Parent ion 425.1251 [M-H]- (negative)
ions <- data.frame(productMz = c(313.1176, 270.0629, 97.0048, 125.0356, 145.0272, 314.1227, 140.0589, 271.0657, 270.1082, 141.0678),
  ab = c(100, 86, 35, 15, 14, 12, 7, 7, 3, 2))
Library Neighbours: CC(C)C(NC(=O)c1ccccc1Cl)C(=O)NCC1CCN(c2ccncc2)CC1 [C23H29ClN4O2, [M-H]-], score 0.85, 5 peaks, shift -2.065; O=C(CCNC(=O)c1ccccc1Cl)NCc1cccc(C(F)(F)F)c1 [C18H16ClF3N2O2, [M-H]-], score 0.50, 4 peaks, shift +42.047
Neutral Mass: 426.1322
Formula: C21H22ClF3N2O2
Fragments: 145.0272 C7H4F3-; 140.0589 C6H8N2O2-
Smiles: CC(NC(=O)C(NC(=O)c1ccccc1Cl)C(C)C)c1cccc(C(F)(F)F)c1
Name: 2-[(2-chlorophenyl)formamido]-3-methyl-N-{1-[3-(trifluoromethyl)phenyl]ethyl}butanamide
Instrument: Bruker timsTOF Pro 2
Collision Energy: 40 eV
Ccs: 198.9
